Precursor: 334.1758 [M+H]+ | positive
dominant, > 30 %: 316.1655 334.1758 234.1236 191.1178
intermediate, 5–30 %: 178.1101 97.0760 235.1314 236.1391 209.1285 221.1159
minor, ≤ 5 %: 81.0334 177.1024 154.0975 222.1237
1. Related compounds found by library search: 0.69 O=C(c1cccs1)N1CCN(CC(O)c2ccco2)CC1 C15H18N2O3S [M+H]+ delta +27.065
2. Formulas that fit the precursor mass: C15H25F2N3OS (-0.3 ppm), C17H23N3O4 (-1.0 ppm), C18H24FN3S (+3.1 ppm), C14H24FN3O5 (-4.4 ppm), C10H20F5N7 (-4.5 ppm); 18 CHNOPSFCl formulas within 5 ppm
3. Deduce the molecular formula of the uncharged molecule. C17H23N3O4
4. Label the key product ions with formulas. 316.1655 C17H22N3O3+; 234.1236 C12H16N3O2+; 191.1178 C11H15N2O+
5. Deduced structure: O=C(CN1CCN(CC(O)c2ccco2)CC1)NCc1ccco1
6. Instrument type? Orbitrap ID-X
7. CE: NCE 20%
